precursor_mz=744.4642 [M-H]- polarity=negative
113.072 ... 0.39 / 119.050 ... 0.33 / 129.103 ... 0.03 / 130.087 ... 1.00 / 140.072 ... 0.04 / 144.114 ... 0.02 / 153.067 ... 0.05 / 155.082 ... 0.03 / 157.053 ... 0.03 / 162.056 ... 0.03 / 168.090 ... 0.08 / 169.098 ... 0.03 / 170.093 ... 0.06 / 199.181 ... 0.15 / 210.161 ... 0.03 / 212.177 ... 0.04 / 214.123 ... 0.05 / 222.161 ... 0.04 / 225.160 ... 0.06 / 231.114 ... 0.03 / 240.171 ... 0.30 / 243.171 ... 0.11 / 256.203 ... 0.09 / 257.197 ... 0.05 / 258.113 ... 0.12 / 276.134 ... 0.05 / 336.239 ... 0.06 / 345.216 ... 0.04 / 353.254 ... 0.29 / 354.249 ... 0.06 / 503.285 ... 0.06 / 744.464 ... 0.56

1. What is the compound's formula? C38H63N7O8
2. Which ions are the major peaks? 258.113 C15H16NO3-; 256.203 C13H26N3O2-; 243.171 C12H23N2O3-; 240.171 C12H22N3O2-; 199.181 C11H23N2O-; 130.087 C6H12NO2-; 119.050 C8H7O-; 113.072 C5H9N2O-
3. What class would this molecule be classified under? Carboxylic acids and derivatives / Amino acids, peptides, and analogues
4. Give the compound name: Neuromedin N
5. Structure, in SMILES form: CCC(C)C(NC(=O)C(Cc1ccc(O)cc1)NC(=O)C1CCCN1C(=O)C(NC(=O)C(N)CCCCN)C(C)CC)C(=O)NC(CC(C)C)C(=O)O
6. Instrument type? Orbitrap ID-X
7. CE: NCE 20/45/60 merged
